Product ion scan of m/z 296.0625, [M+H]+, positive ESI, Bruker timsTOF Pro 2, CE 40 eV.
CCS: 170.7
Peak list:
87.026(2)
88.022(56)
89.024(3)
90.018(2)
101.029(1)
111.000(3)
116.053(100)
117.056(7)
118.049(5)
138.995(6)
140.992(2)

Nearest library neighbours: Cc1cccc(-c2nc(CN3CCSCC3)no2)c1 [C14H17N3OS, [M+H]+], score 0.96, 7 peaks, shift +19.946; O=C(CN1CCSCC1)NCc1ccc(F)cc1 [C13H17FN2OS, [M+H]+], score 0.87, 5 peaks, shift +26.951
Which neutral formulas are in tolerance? C13H14ClN3OS (+2.1 ppm), C19H6FN3 (+2.2 ppm), C13H8F3N3O2 (-5.6 ppm); 53 CHNOPSFCl formulas within 10 ppm
Composition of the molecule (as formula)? C13H14ClN3OS
Which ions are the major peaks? 116.053 C5H10NS+; 111.000 C6H4Cl+; 88.022 C3H6NS+
SMILES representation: Clc1ccc(-c2nc(CN3CCSCC3)no2)cc1
